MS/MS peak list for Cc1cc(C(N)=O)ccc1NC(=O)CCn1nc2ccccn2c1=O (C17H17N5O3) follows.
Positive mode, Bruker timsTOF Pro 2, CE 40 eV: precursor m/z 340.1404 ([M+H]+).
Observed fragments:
136.051:100[C6H6N3O+] 148.051:12[C7H6N3O+] 162.092:9[C10H12NO+] 93.045:6 187.087:6[C11H11N2O+] 190.060:4[C9H8N3O2+] 144.082:2[C10H10N+]
